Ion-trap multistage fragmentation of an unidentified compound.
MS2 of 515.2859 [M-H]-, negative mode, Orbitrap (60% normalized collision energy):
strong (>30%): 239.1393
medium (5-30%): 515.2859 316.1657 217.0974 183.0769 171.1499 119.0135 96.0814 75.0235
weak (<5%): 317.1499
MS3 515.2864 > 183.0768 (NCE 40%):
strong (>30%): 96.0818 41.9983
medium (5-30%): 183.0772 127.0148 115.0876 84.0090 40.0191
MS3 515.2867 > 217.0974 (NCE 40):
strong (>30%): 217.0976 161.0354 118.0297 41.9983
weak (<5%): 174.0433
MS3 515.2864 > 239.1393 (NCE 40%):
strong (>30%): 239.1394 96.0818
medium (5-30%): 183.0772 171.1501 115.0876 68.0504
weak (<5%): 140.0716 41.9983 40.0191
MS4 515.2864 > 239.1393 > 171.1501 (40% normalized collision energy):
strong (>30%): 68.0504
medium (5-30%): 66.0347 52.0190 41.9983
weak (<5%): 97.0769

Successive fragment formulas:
C27H39N4O6- -(C19H28N2O3)-> C8H11N2O3-
C27H39N4O6- -(C15H26N2O4)-> C12H13N2O2-
C27H39N4O6- -(C15H20N2O3)-> C12H19N2O3- -(C3O2)-> C9H19N2O-
- Based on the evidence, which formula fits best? C27H40N4O6
- Proposed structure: CCCCN1C(=O)C(=CC=CC2C(=O)N(CCCC)C(=O)N(CCCC)C2=O)C(=O)N(CCCC)C1=O
- Library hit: DiBAC4(3)
